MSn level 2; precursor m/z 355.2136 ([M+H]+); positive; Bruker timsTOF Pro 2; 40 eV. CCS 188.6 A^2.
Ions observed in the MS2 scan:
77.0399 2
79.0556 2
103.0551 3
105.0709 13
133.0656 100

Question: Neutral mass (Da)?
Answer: 354.2056
Question: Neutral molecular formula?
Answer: C20H26N4O2
Question: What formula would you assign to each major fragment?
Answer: 133.0656 C9H9O+; 105.0709 C8H9+; 103.0551 C8H7+
Question: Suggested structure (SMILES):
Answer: CCc1ccc(C(=O)N2CCN(C(=O)c3ccnn3C(C)C)CC2)cc1
